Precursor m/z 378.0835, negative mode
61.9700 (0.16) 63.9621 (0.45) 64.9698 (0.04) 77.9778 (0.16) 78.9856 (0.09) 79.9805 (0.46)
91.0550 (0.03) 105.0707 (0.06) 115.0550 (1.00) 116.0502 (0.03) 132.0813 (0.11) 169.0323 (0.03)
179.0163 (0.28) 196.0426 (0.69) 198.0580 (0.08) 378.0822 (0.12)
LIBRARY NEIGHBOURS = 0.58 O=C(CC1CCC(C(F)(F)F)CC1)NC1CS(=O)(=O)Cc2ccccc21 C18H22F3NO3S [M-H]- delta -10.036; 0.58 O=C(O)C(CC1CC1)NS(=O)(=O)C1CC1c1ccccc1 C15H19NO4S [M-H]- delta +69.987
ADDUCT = [M-H]-
CANDIDATE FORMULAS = C18H21NO4S2 (-1.1 ppm), C11H18FN7O3S2 (+3.0 ppm), C12H18ClF4N3O4 (-3.7 ppm), C12H17F4NO8 (+4.6 ppm); 70 CHNOPSFCl formulas within 5 ppm
FORMULA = C18H21NO4S2
FRAGMENTS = 196.0426 C9H10NO2S-; 179.0163 C9H7O2S-; 132.0813 C9H10N-; 115.0550 C9H7-; 79.9805 H2NO2S-; 77.9778 CH2O2S-; 63.9621 O2S-; 61.9700 NOS-
GROUPS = sulfone, sulfonamide, benzene ring
SMILES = Cc1ccc(CCS(=O)(=O)NC2CS(=O)(=O)Cc3ccccc32)cc1
INSTRUMENT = Orbitrap ID-X, MSn scans merged into one pseudo-MS2
COLLISION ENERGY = merged NCE 20/30/40/60
